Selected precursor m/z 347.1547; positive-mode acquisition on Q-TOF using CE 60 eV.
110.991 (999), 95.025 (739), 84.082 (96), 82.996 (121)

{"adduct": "[M+H]+", "neutral_mass": "346.1463", "formula": "C17H22N4O2S", "fragments": "110.991 C5H3OS+, 95.025 C4H3N2O+, 82.996 C4H3S+", "rdbe": "9", "groups": "amide, piperidine, thiophene, pyrazole", "smiles": "CC(C)n1nccc1C(=O)N1CCC(NC(=O)c2ccsc2)CC1"}
